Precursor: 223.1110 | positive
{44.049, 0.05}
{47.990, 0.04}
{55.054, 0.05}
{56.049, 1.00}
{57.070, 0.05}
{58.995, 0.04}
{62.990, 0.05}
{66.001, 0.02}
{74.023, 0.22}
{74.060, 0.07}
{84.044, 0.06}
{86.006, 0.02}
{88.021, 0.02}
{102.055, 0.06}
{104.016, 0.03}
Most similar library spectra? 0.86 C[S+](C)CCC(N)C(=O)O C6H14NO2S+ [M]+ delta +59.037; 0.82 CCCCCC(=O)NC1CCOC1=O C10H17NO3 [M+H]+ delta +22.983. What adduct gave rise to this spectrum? [M+H]+. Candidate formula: C8H18N2O3S. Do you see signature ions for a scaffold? 57.070 = butyl cation. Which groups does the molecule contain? carboxylic acid, primary amine. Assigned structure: CCCCS(=N)(=O)CCC(N)C(=O)O. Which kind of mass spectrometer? Orbitrap ID-X. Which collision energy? NCE 60.
